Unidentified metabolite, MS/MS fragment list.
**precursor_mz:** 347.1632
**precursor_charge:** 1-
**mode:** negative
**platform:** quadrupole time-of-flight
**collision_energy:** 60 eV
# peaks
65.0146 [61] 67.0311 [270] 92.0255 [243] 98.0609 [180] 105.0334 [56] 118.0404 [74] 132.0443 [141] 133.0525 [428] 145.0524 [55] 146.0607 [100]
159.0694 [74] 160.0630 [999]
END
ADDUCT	[M-H]-
FRAGMENTS	160.0630 C7H6N5-, 159.0694 C8H7N4-, 146.0607 C9H8NO-, 132.0443 C8H6NO-, 98.0609 C5H8NO-, 92.0255 C4H2N3-, 67.0311 C3H3N2-, 65.0146 C3HN2-
FORMULA	C19H20N6O
SMILES	O=C(Nc1cccc(CNc2cncc(-n3cccn3)n2)c1)C1CCC1
